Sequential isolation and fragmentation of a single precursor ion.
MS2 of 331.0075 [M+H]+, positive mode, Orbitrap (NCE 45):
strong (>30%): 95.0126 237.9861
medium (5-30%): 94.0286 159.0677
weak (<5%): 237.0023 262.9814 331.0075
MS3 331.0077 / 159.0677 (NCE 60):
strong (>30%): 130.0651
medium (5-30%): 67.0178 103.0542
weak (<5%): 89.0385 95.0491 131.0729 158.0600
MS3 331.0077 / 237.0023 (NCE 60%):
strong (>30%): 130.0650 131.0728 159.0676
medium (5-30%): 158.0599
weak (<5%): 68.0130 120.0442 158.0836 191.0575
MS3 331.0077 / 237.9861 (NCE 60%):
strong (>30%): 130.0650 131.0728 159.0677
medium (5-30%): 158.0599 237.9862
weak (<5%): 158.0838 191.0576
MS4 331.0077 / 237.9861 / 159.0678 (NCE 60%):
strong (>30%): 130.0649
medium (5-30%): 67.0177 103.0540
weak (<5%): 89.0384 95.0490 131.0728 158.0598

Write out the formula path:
C15H12BrN2O2+, minus C5H2O2 gives C10H10BrN2+
Empirical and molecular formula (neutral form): C15H11BrN2O2. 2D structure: Cc1cc(NC(=O)c2ccco2)c2cc(Br)ccc2n1. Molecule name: N-(6-bromo-2-methylquinolin-4-yl)furan-2-carboxamide.
